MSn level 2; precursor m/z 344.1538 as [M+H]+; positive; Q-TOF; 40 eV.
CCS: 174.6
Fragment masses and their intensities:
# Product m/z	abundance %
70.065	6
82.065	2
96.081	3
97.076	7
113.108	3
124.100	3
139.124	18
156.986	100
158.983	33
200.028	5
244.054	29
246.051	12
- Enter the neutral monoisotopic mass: 343.1463
- Deduce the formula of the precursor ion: C16H24ClFN3O2+
- For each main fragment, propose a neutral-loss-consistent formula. 244.054 C11H12ClFNO2+, 200.028 C9H8ClFNO+, 156.986 C7H3ClFO+, 139.124 C8H15N2+, 124.100 C7H12N2+, 97.076 C5H9N2+, 96.081 C6H10N+, 70.065 C4H8N+
- m/z 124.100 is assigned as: C7H12N2+
- The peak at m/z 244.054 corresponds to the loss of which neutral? C5H12N2
- Elemental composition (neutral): C16H23ClFN3O2
- Calc. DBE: 6
- Functional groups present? amide, alcohol, tertiary amine, benzene ring, piperazine, aryl fluoride, aryl chloride
- Structure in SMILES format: c1ccc(C(=O)N(C)CC(O)CN2CCN(C)CC2)c(Cl)c1F
